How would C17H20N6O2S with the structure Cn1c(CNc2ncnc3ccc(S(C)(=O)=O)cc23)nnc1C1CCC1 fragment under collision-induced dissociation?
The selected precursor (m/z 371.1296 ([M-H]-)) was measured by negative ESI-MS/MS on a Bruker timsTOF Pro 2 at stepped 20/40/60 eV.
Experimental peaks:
# >30%
343.0977 [C15H15N6O2S-]; 371.1286 [C17H19N6O2S-]
# 5-30%
264.1124; 292.1433 [C16H16N6-]
# <5%
220.0211; 249.0886 [C13H9N6-]; 295.0406 [C13H7N6OS-]; 313.0536 [C13H9N6O2S-]
